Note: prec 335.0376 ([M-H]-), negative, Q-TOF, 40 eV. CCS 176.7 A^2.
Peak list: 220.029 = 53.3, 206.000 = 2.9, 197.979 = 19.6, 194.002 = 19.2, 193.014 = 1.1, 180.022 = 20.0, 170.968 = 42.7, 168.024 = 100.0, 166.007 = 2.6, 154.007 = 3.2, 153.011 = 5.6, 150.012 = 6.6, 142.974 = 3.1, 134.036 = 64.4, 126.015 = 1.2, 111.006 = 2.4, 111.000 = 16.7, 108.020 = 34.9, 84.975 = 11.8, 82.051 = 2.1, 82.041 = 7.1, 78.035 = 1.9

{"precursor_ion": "C14H12ClN4O2S-", "fragments": "168.024 C6H6N3OS-, 134.036 C6H4N3O-, 108.020 C4H2N3O-", "formula": "C14H13ClN4O2S", "rdbe": "10", "smiles": "O=C(Nc1cn[nH]c1)C1CSCN1C(=O)c1ccc(Cl)cc1"}
